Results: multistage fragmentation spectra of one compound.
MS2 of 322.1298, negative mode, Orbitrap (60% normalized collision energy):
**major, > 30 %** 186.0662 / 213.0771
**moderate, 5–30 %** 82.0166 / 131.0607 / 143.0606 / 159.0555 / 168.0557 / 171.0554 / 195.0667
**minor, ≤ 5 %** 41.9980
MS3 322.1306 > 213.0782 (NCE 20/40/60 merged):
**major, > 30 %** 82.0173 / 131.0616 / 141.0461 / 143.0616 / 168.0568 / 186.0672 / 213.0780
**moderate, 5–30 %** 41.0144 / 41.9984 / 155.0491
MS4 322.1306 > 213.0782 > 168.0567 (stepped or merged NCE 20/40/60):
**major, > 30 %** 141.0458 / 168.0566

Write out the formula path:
C17H16N5O2- -(C6H7NO)-> C11H9N4O- -(CH3NO)-> C10H6N3-
1. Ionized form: [M-H]-
2. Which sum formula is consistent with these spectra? C17H17N5O2
3. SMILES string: Cc1noc(C)c1CN1CC(O)=C(c2nc3ccccc3[nH]2)C1=N
